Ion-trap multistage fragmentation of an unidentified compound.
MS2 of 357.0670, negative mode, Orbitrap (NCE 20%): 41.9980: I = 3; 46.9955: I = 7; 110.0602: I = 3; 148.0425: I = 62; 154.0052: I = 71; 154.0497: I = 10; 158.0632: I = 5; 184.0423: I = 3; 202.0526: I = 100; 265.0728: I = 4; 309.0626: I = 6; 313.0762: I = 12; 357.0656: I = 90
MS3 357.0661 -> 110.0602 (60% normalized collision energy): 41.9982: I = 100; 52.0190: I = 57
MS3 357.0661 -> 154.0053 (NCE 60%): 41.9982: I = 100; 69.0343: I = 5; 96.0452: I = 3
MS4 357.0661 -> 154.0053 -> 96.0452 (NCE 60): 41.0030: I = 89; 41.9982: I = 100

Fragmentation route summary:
C15H18ClN2O4S- -(C9H10ClNO3S)-> C6H8NO-
Q: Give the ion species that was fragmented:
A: [M-H]-
Q: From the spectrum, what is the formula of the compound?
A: C15H19ClN2O4S
Q: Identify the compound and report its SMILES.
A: CSCCC(NC(=O)CCNC(=O)c1ccc(Cl)cc1)C(=O)O
